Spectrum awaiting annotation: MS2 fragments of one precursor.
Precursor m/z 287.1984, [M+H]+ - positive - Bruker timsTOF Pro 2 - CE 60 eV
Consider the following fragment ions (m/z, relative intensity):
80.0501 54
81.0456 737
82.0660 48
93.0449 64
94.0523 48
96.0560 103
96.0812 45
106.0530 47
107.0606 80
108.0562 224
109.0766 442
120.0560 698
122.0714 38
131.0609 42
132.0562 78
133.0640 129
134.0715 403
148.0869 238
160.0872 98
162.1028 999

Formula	C15H22N6
Smiles	CCn1ccnc1CNCC1CCCN1c1cccnn1
Name	[(1-ethyl-1H-imidazol-2-yl)methyl]({[1-(pyridazin-3-yl)pyrrolidin-2-yl]methyl})amine
